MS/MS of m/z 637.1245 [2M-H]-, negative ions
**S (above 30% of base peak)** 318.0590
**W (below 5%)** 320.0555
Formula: C11H17N3O4S2
Fragments: 318.0590 C11H16N3O4S2-
Instrument: Bruker timsTOF Pro 2
Collision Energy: 20 eV
Ccs: 231.9
